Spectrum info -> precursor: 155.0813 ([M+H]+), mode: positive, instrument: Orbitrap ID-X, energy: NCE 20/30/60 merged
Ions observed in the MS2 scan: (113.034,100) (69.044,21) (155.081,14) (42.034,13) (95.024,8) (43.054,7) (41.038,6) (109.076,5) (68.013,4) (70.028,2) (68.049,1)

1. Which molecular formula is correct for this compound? C7H10N2O2
2. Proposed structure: CC(C)n1cc(C(=O)O)cn1
